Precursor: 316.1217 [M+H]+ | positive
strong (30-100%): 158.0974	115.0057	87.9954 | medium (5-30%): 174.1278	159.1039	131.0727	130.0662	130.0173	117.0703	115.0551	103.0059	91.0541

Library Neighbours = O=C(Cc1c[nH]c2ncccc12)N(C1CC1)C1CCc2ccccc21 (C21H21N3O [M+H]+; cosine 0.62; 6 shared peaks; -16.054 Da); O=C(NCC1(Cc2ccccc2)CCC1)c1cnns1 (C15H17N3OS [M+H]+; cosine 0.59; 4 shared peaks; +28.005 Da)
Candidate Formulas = C14H19ClFN3O2 (-1.8 ppm), C17H18ClN3O (+1.9 ppm), C7H19ClFN9S (-4.0 ppm), C11H23Cl2N3O3 (+8.8 ppm); 43 CHNOPSFCl formulas within 10 ppm
Formula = C17H18ClN3O
Precursor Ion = C17H19ClN3O+
Diagnostic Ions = 91.0541 = benzyl/tropylium
Groups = amide, benzene ring, pyrimidine, aryl chloride
Smiles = CC(C)c1ccc2c(c1)C(NC(=O)c1ncncc1Cl)CC2
Name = 5-chloro-N-[6-(propan-2-yl)-2,3-dihydro-1H-inden-1-yl]pyrimidine-4-carboxamide
Instrument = Bruker timsTOF Pro 2
Collision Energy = 60 eV
Ccs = 187.2
